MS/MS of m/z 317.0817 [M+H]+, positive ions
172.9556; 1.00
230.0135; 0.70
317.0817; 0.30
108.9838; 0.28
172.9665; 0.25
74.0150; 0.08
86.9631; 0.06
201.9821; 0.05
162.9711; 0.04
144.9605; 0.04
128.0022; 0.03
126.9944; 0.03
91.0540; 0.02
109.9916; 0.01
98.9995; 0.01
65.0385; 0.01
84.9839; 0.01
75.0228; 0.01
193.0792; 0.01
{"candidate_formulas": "C14H18Cl2N2O2 (-0.3 ppm), C10H16ClF3N4S (+2.5 ppm), C20H12O4 (+2.7 ppm); 38 CHNOPSFCl formulas within 5 ppm", "formula": "C14H18Cl2N2O2", "precursor_ion": "C14H19Cl2N2O2+", "groups": "amide; tertiary amine; benzene ring; morpholine; aryl chloride", "smiles": "N(CCCN1CCOCC1)C(=O)c1cc(Cl)ccc1Cl", "instrument": "Orbitrap ID-X, MSn scans merged into one pseudo-MS2", "collision_energy": "merged NCE 20/30/40/60"}
